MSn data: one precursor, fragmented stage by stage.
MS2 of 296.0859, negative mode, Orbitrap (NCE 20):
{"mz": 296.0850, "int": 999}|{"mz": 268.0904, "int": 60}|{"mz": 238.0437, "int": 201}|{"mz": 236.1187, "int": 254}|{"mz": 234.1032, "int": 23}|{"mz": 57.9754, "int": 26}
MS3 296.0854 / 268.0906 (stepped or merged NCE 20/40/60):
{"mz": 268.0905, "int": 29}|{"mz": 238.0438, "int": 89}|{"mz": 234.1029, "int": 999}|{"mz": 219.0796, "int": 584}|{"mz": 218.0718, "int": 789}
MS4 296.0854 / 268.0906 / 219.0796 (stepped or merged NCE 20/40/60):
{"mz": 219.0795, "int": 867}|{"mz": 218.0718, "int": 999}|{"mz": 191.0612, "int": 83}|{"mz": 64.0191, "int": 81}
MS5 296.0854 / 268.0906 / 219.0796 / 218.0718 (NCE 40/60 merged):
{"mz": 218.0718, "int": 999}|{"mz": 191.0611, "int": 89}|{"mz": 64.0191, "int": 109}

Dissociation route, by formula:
C16H14N3OS-, minus CO gives C15H14N3S-, minus CH5S gives C14H9N3-, minus H gives C14H8N3-
Question: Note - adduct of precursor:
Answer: [M-H]-
Question: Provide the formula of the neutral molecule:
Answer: C16H15N3OS
Question: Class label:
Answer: Benzoxazines
Question: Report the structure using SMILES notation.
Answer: c12cc(-c3ccc(C#N)n3C)ccc1NC(=S)OC2(C)C
Question: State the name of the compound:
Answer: Tanaproget
